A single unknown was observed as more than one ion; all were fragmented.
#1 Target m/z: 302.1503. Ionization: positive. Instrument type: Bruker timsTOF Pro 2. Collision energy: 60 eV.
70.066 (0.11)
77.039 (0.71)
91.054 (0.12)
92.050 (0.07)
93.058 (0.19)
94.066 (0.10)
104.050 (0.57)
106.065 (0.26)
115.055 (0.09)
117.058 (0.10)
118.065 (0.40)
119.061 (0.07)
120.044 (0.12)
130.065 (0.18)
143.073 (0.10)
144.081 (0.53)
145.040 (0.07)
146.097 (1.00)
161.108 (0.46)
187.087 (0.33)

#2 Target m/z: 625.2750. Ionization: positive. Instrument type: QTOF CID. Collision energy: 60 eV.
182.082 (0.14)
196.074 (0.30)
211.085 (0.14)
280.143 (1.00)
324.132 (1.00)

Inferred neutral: 301.1430 from 302.1503 as [M+H]+; 301.1429 from 625.2750 as [2M+Na]+
1. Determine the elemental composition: C16H19N3O3
2. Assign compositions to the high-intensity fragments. from the [M+H]+ precursor, 146.097 C10H12N+; 144.081 C10H10N+; 118.065 C8H8N+; 104.050 C7H6N+; 77.039 C6H5+
3. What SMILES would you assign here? CCCc1nn(C2CCCN(c3ccccc3)C2=O)c(=O)o1
4. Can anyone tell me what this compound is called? 3-(2-oxo-5-propyl-2,3-dihydro-1,3,4-oxadiazol-3-yl)-1-phenylpiperidin-2-one
